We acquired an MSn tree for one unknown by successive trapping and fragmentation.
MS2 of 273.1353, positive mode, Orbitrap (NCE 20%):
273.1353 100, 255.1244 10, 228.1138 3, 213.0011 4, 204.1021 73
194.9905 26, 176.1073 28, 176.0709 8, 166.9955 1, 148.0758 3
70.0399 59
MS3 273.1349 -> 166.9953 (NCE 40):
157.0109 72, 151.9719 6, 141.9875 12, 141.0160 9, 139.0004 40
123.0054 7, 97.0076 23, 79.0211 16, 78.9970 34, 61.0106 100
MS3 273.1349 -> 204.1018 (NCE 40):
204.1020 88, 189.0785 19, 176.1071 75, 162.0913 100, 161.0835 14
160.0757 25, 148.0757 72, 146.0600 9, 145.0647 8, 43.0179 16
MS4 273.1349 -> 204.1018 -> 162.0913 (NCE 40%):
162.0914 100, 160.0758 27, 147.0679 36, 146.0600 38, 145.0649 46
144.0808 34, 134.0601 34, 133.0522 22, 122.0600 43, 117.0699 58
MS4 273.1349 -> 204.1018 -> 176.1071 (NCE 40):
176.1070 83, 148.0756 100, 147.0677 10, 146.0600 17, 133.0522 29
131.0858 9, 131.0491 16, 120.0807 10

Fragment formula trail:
C14H17N4O2+ -(C2H3N3)-> C12H14NO2+ -(C2H2O)-> C10H12NO+
C14H17N4O2+ -(C2H3N3)-> C12H14NO2+ -(CO)-> C11H14NO+
{"adduct": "[M+H]+", "formula": "C14H16N4O2", "name": "1-(8-hydroxy-1,2,3,4-tetrahydroquinolin-1-yl)-2-(1H-1,2,4-triazol-1-yl)propan-1-one", "smiles": "CC(C(=O)N1CCCc2cccc(O)c21)n1cncn1"}
